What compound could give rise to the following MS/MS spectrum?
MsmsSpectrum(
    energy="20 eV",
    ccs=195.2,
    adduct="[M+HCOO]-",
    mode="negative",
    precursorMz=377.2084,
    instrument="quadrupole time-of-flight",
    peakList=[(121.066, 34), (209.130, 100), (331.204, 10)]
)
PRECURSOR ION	C20H29N2O5-
FRAGMENTS	331.204 C19H27N2O3-, 209.130 C11H17N2O2-, 121.066 C8H9O-
NEUTRAL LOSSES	CH2O2 (formic acid from the adduct) to 331.204
FORMULA	C19H28N2O3
RDBE	7
GROUPS	amide; benzene ring
SMILES	CCNC(=O)C1(NC(=O)CCOc2ccc(C)c(C)c2)CCCC1
